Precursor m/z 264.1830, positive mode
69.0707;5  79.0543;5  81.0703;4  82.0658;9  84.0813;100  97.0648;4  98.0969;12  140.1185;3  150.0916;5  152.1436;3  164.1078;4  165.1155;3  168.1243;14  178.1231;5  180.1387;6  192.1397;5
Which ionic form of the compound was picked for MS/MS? [M+H]+. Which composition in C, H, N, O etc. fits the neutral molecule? C13H21N5O. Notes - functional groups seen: amide, piperidine. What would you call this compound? 2-cyclopropyl-1-{2-[(2H-1,2,3,4-tetrazol-5-yl)methyl]piperidin-1-yl}propan-1-one. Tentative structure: CC(C(=O)N1CCCCC1Cc1nn[nH]n1)C1CC1. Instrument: Bruker timsTOF Pro 2. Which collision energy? 40 eV.
